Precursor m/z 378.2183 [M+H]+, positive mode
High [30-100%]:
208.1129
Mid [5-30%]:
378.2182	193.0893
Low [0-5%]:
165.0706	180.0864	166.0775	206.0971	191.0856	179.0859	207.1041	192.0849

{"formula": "C23H27N3O2", "fragments": "208.1129 C15H14N+, 193.0893 C14H11N+, 165.0706 C13H9+", "rdbe": "12", "groups": "amide; aniline nitrogen; benzene ring; piperidine", "smiles": "CC(=O)NC1CCCN(C(=O)CN2CCc3c(-c4ccccc4)cccc32)C1", "instrument": "Bruker timsTOF Pro 2", "collision_energy": "20/40/60 eV combined", "ccs": "195.9"}
